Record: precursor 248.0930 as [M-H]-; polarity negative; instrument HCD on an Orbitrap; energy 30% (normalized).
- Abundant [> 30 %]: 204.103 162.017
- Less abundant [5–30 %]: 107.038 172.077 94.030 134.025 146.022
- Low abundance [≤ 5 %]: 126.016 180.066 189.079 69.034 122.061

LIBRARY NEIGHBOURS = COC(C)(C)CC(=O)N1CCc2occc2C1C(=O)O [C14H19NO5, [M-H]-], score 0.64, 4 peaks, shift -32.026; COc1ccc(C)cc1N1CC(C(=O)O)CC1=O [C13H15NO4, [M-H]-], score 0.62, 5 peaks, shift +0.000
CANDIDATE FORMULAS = C13H15NO4 (+0.7 ppm), C10H16FNO5 (-3.9 ppm), C7H16N5O3P (+4.8 ppm); 6 CHNOPSFCl formulas within 5 ppm
FORMULA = C13H15NO4
FRAGMENTS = 204.103 C12H14NO2-, 172.077 C11H10NO-, 134.025 C7H4NO2-, 107.038 C6H5NO-, 94.030 C5H4NO-
NEUTRAL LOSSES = CO2 (carbon dioxide) to 204.103
NAME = 1-(2-methoxyphenyl)-6-oxopiperidine-3-carboxylic acid
SMILES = COc1ccccc1N1CC(C(=O)O)CCC1=O
